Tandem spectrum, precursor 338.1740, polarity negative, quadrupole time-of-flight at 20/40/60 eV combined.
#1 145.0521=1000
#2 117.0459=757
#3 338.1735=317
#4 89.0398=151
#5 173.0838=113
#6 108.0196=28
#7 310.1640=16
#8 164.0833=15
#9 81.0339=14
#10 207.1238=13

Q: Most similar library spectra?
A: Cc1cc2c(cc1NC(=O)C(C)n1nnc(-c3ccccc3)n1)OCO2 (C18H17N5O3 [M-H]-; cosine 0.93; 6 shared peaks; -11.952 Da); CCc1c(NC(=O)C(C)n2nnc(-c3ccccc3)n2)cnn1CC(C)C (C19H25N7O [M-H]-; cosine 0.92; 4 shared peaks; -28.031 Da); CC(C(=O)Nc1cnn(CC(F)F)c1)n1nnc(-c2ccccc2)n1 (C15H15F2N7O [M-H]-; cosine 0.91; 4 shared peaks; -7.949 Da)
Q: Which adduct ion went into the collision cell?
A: [M-H]-
Q: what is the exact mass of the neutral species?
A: 339.1808
Q: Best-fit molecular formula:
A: C17H21N7O
Q: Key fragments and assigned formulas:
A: 173.0838 C9H9N4-, 145.0521 C7H5N4-
Q: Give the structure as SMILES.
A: CC(C(=O)Nc1cnn(C(C)(C)C)c1)n1nnc(-c2ccccc2)n1
Q: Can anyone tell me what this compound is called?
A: N-(1-tert-butyl-1H-pyrazol-4-yl)-2-(5-phenyl-2H-1,2,3,4-tetrazol-2-yl)propanamide
